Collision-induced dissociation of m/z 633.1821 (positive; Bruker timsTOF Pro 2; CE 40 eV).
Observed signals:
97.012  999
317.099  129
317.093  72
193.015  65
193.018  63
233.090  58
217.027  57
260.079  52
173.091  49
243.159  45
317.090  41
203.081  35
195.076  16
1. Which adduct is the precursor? [2M+H]+
2. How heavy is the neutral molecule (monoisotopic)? 316.0882
3. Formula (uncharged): C16H16N2O3S
4. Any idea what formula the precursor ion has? C32H33N4O6S2+
5. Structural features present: amide, lactam, benzene ring, piperazine, thiophene
6. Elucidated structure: O=C1CN(C(=O)c2cccc(OCc3cccs3)c2)CCN1
7. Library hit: 4-{3-[(thiophen-2-yl)methoxy]benzoyl}piperazin-2-one
